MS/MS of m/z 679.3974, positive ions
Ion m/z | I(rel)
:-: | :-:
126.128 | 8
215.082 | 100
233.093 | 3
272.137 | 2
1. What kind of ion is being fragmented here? [2M+H]+
2. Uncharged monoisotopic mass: 339.1947
3. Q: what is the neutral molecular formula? C20H25N3O2
4. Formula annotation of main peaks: 215.082 C12H11N2O2+, 126.128 C8H16N+
5. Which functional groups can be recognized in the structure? amide; methoxy; benzene ring; imidazole
6. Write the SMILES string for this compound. c1c(OC)cccc1-c1nc(C(=O)N(C2CCCC2)C2CC2)c(C)[nH]1
7. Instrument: Bruker timsTOF Pro 2
8. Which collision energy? 60 eV
9. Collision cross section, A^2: 256.0
